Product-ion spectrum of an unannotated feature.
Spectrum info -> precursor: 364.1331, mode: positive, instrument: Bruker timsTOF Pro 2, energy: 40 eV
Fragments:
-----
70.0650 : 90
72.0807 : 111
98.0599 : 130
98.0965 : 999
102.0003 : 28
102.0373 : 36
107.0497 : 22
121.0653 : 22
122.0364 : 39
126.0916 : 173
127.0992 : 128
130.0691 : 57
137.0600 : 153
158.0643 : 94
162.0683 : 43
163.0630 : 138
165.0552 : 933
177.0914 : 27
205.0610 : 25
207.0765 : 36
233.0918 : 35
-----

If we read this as [M+H]+, the neutral should be 364.1331 - 1.0073 = 363.1258 Da.
With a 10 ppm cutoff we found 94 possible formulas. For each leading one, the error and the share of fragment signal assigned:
C10H21N9O2S2 -0.4 ppm, 100%
C17H21N3O4S +1.5 ppm, 100%
C15H23F2N3OS2 +2.1 ppm, 100%
C15H26NO5PS -3.0 ppm, 100%
Fragment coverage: C17H21N3O4S equals C10H21N9O2S2. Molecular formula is C17H21N3O4S (+1.5 ppm, RDBE 9).
Taking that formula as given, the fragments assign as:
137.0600 C8H9O2+, loss of C9H13N3O2S
127.0992 C7H13NO+, loss of C10H9N2O3S
126.0916 C7H12NO+, loss of C10H10N2O3S
98.0965 C6H12N+, loss of C11H10N2O4S
98.0599 C5H8NO+, loss of C12H14N2O3S
Top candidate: 2-{[5-(3,5-dimethoxyphenyl)-1,3,4-oxadiazol-2-yl]sulfanyl}-1-(pyrrolidin-1-yl)propan-1-one, C17H21N3O4S, SMILES COc1cc(OC)cc(-c2nnc(SC(C)C(=O)N3CCCC3)o2)c1
